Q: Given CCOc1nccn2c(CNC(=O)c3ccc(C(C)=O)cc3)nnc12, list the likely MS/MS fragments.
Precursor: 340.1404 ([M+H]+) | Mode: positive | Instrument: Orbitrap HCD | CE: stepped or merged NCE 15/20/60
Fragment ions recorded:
strong (>30%): 340.1403 [C17H18N5O3+] 147.0439 [C9H7O2+]
medium (5-30%): 312.1093 [C15H14N5O3+] 177.0773 [C8H9N4O+] 149.0455 [C6H5N4O+] 137.0455 [C5H5N4O+] 119.0488 [C8H7O+] 91.0539 [C7H7+]
weak (<5%): 165.0771 [C7H9N4O+] 137.0591 82.0396
